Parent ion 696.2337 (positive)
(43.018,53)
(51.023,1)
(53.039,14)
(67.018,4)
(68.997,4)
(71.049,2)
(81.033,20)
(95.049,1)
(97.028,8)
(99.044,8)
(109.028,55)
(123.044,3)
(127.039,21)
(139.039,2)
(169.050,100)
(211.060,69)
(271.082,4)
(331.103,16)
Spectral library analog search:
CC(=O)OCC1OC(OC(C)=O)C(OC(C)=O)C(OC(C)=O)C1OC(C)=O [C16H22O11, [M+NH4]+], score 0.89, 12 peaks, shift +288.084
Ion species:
[M+NH4]+
Determine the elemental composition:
C28H38O19
Give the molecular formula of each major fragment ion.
211.060 C10H11O5+, 169.050 C8H9O4+, 127.039 C6H7O3+, 109.028 C6H5O2+, 43.018 C2H3O+
How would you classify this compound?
Organooxygen compounds / Carbohydrates and carbohydrate conjugates
Biosynthetic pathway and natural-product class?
Carbohydrates; Saccharides; Disaccharides
Functional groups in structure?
ester
SMILES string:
C1(OC(C)=O)C(COC(C)=O)OC(COC(C)=O)(OC2OC(COC(C)=O)C(OC(C)=O)C(OC(C)=O)C2OC(C)=O)C1OC(C)=O
Name:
Sucrose octaacetate
Known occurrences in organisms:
Planchonella vitiensis
Instrument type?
Orbitrap ID-X, MSn scans merged into one pseudo-MS2
CE:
merged NCE 15/20/40/60
